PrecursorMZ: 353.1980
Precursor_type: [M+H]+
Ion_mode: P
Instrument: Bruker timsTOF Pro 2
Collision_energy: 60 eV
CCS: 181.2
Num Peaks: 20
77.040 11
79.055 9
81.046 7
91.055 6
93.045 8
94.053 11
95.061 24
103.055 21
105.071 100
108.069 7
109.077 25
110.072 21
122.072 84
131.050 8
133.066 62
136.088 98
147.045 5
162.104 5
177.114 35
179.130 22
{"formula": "C20H24N4O2", "smiles": "Cc1nccc(N2CCN(C(=O)CC3CCOc4ccccc43)CC2)n1"}
